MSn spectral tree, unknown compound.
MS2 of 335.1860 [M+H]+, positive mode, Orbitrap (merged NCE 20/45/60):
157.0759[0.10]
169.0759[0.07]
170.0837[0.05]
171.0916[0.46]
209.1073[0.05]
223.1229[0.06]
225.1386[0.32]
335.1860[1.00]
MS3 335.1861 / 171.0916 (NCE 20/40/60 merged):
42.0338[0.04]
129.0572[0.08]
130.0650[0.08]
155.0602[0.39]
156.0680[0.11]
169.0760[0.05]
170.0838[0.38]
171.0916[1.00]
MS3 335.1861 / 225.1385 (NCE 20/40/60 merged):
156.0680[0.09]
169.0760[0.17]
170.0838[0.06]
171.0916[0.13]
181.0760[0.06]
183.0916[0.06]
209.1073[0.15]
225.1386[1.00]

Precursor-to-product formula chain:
C20H23N4O+, minus C9H12N2O gives C11H11N2+
C20H23N4O+, minus C5H6N2O gives C15H17N2+
{"formula": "C20H22N4O", "smiles": "Cc1cnc(OCC2CCCN(c3ccnc4ccccc34)C2)nc1"}
